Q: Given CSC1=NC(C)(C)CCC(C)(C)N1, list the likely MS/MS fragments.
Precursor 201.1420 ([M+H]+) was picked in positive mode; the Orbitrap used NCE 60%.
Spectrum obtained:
41.0385,29 (C3H5+); 43.0289,76 (CH3N2+); 55.0540,46 (C4H7+); 69.0695,100 (C5H9+); 74.0056,82 (C2H4NS+); 91.0321,67 (C2H7N2S+); 97.0073,11
